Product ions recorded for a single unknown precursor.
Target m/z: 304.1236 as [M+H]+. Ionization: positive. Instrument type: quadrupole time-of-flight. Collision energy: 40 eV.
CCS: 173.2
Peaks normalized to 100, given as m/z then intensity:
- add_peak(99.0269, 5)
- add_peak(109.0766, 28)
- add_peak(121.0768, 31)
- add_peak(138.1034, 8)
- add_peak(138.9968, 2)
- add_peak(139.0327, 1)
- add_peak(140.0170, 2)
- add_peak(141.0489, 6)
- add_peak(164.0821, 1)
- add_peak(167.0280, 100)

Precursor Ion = C14H18N5OS+
Formula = C14H17N5OS
Smiles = Cc1cnc(CCNC(=O)Nc2nc3c(s2)CCC3)nc1
Name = 3-{4H,5H,6H-cyclopenta[d][1,3]thiazol-2-yl}-1-[2-(5-methylpyrimidin-2-yl)ethyl]urea
